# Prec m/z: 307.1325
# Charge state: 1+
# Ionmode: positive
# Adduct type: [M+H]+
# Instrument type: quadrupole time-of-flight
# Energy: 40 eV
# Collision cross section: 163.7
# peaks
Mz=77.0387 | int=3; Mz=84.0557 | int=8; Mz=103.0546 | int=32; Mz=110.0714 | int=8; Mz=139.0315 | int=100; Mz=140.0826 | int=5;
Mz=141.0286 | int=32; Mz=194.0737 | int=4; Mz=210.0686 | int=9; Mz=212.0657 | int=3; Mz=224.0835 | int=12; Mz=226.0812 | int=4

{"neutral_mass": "306.1247", "precursor_ion": "C15H20ClN4O+", "fragments": "224.0835 C12H15ClNO+, 210.0686 C11H13ClNO+, 139.0315 C8H8Cl+, 103.0546 C8H7+, 84.0557 C3H6N3+", "diagnostic_ions": "77.0387 = phenyl", "formula": "C15H19ClN4O", "rdbe": "8", "groups": "tertiary amine; benzene ring; morpholine; aryl chloride", "smiles": "c1(Cl)ccccc1CCN1CCOC(c2nncn2C)C1", "name": "4-[2-(2-chlorophenyl)ethyl]-2-(4-methyl-4H-1,2,4-triazol-3-yl)morpholine"}
